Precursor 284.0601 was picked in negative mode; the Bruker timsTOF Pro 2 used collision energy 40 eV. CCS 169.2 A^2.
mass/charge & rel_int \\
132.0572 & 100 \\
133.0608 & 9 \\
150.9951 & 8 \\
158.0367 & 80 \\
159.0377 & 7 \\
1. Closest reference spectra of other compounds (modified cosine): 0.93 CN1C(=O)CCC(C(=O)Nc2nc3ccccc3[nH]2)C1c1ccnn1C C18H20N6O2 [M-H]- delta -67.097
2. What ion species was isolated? [M-H]-
3. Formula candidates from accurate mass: C15H12ClN3O (+1.7 ppm), C10H18ClFNO3P (-8.1 ppm), C9H17Cl2N3O3 (+9.4 ppm); 36 CHNOPSFCl formulas within 10 ppm
4. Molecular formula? C15H12ClN3O
5. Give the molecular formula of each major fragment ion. 158.0367 C8H4N3O-, 150.9951 C8H4ClO-, 132.0572 C7H6N3-
6. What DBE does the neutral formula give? 11
7. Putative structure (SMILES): O=C(Cc1ccc(Cl)cc1)Nc1nc2ccccc2[nH]1
